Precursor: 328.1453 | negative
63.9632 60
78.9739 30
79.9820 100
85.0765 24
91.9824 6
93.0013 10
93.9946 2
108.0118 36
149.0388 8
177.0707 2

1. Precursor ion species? [M-H]-
2. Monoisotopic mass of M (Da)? 329.1522
3. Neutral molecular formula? C13H23N5O3S
4. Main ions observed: 108.0118 C2H6NO2S-, 85.0765 C4H9N2-, 79.9820 H2NO2S-, 78.9739 HNO2S-, 63.9632 O2S-
5. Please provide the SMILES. CCc1nn(C)cc1NC(=O)N1CCN(S(=O)(=O)CC)CC1
6. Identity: 4-(ethanesulfonyl)-N-(3-ethyl-1-methyl-1H-pyrazol-4-yl)piperazine-1-carboxamide
7. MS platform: Bruker timsTOF Pro 2
8. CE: 60 eV
9. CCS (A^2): 180.9
